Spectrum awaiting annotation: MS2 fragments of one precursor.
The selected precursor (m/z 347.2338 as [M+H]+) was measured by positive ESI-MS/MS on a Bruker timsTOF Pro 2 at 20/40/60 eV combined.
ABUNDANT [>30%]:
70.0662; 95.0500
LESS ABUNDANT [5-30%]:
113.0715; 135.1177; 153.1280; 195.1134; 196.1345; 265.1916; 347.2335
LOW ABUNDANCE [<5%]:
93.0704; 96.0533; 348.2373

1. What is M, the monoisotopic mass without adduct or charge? 346.2256
2. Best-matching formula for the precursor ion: C20H31N2O3+
3. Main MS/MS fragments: 195.1134 C10H15N2O2+, 95.0500 C6H7O+, 70.0662 C4H8N+
4. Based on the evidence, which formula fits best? C20H30N2O3
5. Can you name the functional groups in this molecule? urea, furan
6. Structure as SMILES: Cc1ccc(CN(C(=O)NC2CCOC3(CCCCC3)C2)C2CC2)o1
7. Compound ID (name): 3-cyclopropyl-3-[(5-methylfuran-2-yl)methyl]-1-{1-oxaspiro[5.5]undecan-4-yl}urea
